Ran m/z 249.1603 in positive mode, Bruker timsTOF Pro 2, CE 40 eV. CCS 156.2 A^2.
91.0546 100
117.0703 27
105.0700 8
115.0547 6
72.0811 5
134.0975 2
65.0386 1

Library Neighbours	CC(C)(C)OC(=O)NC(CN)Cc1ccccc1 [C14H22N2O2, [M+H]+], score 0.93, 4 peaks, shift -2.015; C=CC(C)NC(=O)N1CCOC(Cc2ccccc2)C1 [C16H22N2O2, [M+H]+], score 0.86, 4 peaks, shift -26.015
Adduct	[M+H]+
Candidate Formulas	C7H20N8S (-0.6 ppm), C14H20N2O2 (+2.2 ppm), C11H21FN2O3 (-2.4 ppm), C12H25O3P (-4.5 ppm), C9H21ClN6 (+5.6 ppm); 7 CHNOPSFCl formulas within 10 ppm
Formula	C14H20N2O2
Fragments	117.0703 C9H9+; 115.0547 C9H7+; 105.0700 C8H9+; 91.0546 C7H7+; 72.0811 C4H10N+
Diagnostic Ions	91.0546 = benzyl/tropylium
Smiles	C=C(C)CNC(=O)NC(CO)Cc1ccccc1
